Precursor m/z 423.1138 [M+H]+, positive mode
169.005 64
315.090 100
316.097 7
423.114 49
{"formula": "C20H23ClN2O4S", "fragments": "315.090 C17H16ClN2O2+; 169.005 C8H6ClO2+", "smiles": "CCCS(=O)(=O)N1CCCc2cc(NC(=O)c3cc(Cl)ccc3OC)ccc21", "instrument": "Orbitrap ID-X", "collision_energy": "20% (normalized)"}
